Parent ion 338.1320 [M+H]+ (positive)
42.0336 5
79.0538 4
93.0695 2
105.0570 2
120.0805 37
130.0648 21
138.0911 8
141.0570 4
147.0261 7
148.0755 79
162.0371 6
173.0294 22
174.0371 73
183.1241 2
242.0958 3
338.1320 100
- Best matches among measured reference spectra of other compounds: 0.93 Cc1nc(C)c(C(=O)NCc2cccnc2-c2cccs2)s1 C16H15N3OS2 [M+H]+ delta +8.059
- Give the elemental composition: C19H19N3OS
- Product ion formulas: 174.0371 C10H8NS+; 148.0755 C9H10NO+; 120.0805 C8H10N+
- Enter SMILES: CN(C)c1cccc(C(=O)NCc2cccnc2-c2cccs2)c1
- Instrument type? Orbitrap ID-X
- CE: NCE 20/30/45/60 merged
